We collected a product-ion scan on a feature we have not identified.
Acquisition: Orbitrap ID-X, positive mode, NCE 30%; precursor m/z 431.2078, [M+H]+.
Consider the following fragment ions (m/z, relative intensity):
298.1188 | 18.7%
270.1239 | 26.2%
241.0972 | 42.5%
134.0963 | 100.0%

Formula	C25H26N4O3
Smiles	O=C(NCC(=O)N1CCc2ccccc2C1)c1ccc2c(=O)n3c(nc2c1)CCCCC3
